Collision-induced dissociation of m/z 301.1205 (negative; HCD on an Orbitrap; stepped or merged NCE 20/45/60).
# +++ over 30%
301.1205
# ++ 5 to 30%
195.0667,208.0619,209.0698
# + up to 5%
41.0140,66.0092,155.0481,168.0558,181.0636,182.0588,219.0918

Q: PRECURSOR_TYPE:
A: [M-H]-
Q: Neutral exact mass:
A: 302.1280
Q: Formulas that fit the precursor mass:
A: C13H19FN2O5 (-0.1 ppm), C17H14N6 (-0.7 ppm), C8H20ClFN6O3 (+2.8 ppm); 20 CHNOPSFCl formulas within 5 ppm
Q: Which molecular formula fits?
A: C17H14N6
Q: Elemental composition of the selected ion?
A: C17H13N6-
Q: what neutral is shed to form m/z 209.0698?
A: C6H6N
Q: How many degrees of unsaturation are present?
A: 14
Q: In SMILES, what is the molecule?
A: c1ccc(-c2cc(NCc3cccnc3)n3ncnc3n2)cc1
